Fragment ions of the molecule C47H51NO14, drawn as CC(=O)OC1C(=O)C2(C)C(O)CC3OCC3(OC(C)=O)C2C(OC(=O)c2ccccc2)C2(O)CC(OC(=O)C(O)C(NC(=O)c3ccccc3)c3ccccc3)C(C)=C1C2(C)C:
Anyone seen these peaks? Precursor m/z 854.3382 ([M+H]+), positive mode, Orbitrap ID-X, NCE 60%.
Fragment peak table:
| m/z | rel. int. |
|---|---|
| 51.0228 | 5 |
| 77.0383 | 14 |
| 79.0540 | 7 |
| 91.0540 | 17 |
| 93.0697 | 5 |
| 95.0489 | 28 |
| 105.0332 | 100 |
| 105.0696 | 11 |
| 118.0647 | 4 |
| 119.0853 | 4 |
| 121.0645 | 5 |
| 122.0598 | 10 |
| 169.1014 | 4 |
| 179.0854 | 5 |
| 181.1012 | 4 |
| 206.1092 | 4 |
